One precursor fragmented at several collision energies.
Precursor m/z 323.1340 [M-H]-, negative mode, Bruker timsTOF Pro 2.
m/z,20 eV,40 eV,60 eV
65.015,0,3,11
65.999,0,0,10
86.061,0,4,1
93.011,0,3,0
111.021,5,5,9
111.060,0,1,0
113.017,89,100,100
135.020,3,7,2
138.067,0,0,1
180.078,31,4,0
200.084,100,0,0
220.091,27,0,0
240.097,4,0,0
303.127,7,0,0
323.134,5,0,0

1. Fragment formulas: 220.091 C8H12F2N3O2-; 200.084 C8H11FN3O2-; 180.078 C8H10N3O2-; 65.015 C3HN2-
2. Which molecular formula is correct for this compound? C12H19F3N4O3
3. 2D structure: CN(C)C(=O)CN(CC(=O)NC(=O)NC1CC1)CC(F)(F)F
